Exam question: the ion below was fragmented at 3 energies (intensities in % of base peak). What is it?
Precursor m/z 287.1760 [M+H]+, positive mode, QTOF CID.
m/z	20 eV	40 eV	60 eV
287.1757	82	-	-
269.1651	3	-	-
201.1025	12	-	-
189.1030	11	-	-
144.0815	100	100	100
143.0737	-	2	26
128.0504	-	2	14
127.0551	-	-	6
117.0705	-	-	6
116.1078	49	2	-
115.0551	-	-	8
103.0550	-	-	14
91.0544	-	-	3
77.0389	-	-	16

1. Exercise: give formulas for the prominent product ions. 201.1025 C12H13N2O+; 189.1030 C11H13N2O+; 144.0815 C10H10N+; 143.0737 C10H9N+; 128.0504 C9H6N+; 116.1078 C6H14NO+; 77.0389 C6H5+
2. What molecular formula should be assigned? C17H22N2O2
3. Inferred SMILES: Cn1cc(CC(=O)NCCC2CCCO2)c2ccccc21
